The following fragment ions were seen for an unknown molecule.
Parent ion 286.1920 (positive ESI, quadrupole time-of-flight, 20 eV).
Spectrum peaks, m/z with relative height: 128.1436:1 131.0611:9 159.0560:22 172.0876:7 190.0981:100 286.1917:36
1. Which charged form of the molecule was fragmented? [M+H]+
2. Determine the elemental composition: C17H23N3O
3. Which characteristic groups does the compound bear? amide, benzene ring, pyrazole
4. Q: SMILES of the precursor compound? CN(C(=O)Cc1n[nH]c2ccccc12)C1CCCCCC1
